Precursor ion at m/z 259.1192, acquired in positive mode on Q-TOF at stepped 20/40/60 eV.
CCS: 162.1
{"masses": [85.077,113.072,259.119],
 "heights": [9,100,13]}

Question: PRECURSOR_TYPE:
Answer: [M+H]+
Question: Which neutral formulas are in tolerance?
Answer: C13H14N4O2 (+1.0 ppm), C13H22OS2 (+2.8 ppm), C10H18ClF3N2 (+3.3 ppm), C8H20FN2O4P (-9.9 ppm); 17 CHNOPSFCl formulas within 10 ppm
Question: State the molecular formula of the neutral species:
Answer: C13H14N4O2
Question: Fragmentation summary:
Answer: 113.072 C5H9N2O+; 85.077 C4H9N2+
Question: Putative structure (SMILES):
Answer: CN1CCN(c2nc(-c3ccccc3)no2)CC1=O
